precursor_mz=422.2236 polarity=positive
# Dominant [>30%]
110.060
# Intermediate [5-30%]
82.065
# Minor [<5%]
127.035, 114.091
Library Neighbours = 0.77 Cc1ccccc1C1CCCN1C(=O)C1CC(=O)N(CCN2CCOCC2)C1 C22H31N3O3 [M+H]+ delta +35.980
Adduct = [M+H]+
Candidate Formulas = C12H33ClFN9O2S (+3.0 ppm), C22H29F2N3O3 (-3.3 ppm), C20H37ClNO4P (+3.4 ppm), C24H33ClFNO2 (-4.9 ppm); 43 CHNOPSFCl formulas within 5 ppm
Formula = C22H29F2N3O3
Precursor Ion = C22H30F2N3O3+
Smiles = O=C1CC(NC(=O)C2(c3ccc(F)cc3F)CCCC2)CN1CCN1CCOCC1
Instrument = Orbitrap ID-X
Collision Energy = NCE 60%
